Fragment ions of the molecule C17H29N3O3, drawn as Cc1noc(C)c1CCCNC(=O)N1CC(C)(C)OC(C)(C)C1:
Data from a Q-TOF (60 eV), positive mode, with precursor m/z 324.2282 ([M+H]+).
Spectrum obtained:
- TALL [30-100%]: 70.0651 82.0651 96.0809 111.1046 126.1279
- MEDIUM [5-30%]: 67.0544 68.0493 69.0702 72.0809 77.0384 79.0546 80.0493 81.0572 81.0698 84.0806 94.0653 109.1011 110.0604 110.0971
- SHORT [0-5%]: 67.0415
CCS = 172.6
